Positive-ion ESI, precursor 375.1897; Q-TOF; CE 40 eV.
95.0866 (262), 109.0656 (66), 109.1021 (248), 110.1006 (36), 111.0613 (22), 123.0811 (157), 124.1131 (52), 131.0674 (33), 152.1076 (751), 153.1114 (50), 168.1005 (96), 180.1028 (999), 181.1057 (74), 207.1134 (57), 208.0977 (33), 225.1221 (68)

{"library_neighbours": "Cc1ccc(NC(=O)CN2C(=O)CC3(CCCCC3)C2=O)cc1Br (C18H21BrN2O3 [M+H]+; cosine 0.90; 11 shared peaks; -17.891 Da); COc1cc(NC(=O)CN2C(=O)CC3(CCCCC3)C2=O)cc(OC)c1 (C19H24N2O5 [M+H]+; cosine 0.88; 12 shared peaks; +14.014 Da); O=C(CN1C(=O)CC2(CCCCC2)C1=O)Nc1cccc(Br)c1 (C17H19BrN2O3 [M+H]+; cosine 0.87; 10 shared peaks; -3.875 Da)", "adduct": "[M+H]+", "formula": "C18H25F3N2O3", "fragments": "152.1076 C9H14NO+; 109.1021 C8H13+; 95.0866 C7H11+", "smiles": "O=C(CN1C(=O)CC2(CCCCC2)C1=O)NC1CCCC(C(F)(F)F)C1"}
